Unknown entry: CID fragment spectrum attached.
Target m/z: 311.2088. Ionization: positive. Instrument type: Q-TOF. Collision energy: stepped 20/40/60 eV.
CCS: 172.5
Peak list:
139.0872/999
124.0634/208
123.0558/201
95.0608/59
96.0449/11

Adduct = [M+H]+
Neutral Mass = 310.2005
Formula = C15H26N4O3
Groups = amide, alcohol, methoxy, tertiary amine, piperidine, pyrazole
Smiles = CNC(=O)CC1(O)CCCN(Cc2c(C)nn(C)c2OC)C1
